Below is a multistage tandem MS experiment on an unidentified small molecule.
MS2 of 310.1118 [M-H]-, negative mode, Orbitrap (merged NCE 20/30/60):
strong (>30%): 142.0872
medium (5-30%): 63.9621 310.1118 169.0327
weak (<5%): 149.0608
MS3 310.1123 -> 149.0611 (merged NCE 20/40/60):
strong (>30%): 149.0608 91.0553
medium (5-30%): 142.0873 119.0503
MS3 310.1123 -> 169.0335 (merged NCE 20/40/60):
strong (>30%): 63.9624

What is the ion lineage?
C15H20NO4S- -(C7H11NO2)-> C8H9O2S-
{"formula": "C15H21NO4S", "smiles": "CCC1(C(=O)O)CCCN1S(=O)(=O)Cc1cccc(C)c1"}
